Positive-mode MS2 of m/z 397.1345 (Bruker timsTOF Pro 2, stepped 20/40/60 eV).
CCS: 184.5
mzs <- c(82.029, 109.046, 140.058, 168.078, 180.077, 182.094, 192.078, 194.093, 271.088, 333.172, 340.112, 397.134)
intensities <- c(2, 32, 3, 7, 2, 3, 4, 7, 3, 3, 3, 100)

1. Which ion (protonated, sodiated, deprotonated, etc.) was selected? [M+H]+
2. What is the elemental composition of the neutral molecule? C17H21FN4O4S
3. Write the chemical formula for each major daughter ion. 140.058 C6H8N2O2+, 109.046 C7H6F+
4. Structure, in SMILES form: Cn1c(N2CCC(NS(=O)(=O)Cc3ccccc3F)C2)cc(=O)n(C)c1=O
